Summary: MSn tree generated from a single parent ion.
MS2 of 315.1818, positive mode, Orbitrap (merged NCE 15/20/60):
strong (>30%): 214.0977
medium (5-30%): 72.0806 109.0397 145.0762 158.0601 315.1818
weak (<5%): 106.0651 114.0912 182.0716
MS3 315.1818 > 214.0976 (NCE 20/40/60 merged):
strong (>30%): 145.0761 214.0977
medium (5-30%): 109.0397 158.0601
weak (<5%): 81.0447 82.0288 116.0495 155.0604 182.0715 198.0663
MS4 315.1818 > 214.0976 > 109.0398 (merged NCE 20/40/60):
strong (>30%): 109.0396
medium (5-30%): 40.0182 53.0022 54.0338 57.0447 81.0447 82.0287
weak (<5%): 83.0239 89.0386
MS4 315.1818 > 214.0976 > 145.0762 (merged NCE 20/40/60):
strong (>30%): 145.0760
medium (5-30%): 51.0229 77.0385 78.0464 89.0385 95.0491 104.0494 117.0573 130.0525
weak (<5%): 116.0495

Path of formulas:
C17H23N4O2+ -(C5H11NO)-> C12H12N3O+ -(C7H7N)-> C5H5N2O+
C17H23N4O2+ -(C5H11NO)-> C12H12N3O+ -(C3H3NO)-> C9H9N2+
Precursor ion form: [M+H]+
What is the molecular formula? C17H22N4O2
Structure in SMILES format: COc1ccnc(Nc2ccc(CN(C(C)=O)C(C)C)cc2)n1
Which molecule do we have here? N-({4-[(4-methoxypyrimidin-2-yl)amino]phenyl}methyl)-N-(propan-2-yl)acetamide
